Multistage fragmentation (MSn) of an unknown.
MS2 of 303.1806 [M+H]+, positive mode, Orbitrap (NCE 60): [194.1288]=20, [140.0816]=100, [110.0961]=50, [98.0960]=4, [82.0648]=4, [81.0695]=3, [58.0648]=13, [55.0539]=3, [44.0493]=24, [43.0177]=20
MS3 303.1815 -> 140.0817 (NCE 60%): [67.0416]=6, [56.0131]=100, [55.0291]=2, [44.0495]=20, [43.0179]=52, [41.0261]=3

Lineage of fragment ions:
C16H23N4O2+ -(C10H13NO)-> C6H10N3O+
Question: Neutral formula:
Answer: C16H22N4O2
Question: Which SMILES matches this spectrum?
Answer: Cc1cccc(OCC2CCCN(Cc3noc(C)n3)C2)n1
Question: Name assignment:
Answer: 2-methyl-6-({1-[(5-methyl-1,2,4-oxadiazol-3-yl)methyl]piperidin-3-yl}methoxy)pyridine
